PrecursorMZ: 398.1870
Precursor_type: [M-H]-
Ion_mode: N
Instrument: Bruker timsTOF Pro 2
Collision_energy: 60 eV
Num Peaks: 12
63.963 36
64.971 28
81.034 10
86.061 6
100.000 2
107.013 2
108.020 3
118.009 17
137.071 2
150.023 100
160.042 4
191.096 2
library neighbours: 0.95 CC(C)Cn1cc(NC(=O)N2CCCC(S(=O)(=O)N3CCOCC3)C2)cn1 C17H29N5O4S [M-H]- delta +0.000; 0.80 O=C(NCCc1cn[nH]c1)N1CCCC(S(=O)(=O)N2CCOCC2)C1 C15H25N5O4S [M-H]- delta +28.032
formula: C17H29N5O4S
smiles: C1COCCN1S(=O)(=O)C1CCCN(C(=O)Nc2cnn(C(C)(C)C)c2)C1
